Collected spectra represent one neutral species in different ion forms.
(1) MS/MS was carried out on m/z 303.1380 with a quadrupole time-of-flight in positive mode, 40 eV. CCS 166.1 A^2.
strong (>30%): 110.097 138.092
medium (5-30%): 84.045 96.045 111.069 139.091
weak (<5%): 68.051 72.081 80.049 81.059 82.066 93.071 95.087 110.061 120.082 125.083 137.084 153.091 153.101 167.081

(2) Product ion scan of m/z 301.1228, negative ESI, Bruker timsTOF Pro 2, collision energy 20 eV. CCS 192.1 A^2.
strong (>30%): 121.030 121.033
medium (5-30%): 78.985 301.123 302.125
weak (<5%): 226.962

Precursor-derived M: 302.1307 from 303.1380 as [M+H]+, 302.1301 from 301.1228 as [M-H]-.
{"formula": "C13H22N2O4S", "fragments": "from the [M-H]- precursor, 121.033 C4H9O2S-; 121.030 C7H5O2-; 78.985 CH3O2S-", "name": "2-methanesulfonyl-2-methyl-N-[1-(2-methylcyclopropyl)-5-oxopyrrolidin-3-yl]propanamide", "smiles": "CC1CC1N1CC(NC(=O)C(C)(C)S(C)(=O)=O)CC1=O"}
